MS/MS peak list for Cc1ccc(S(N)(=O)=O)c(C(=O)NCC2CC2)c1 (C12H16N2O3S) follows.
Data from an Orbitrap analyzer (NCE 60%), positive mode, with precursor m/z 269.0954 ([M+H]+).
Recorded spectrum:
151.9926:100 55.0540:94 89.0383:93 117.0334:86 134.9899:70 105.0333:58 153.0005:39 97.0104:28
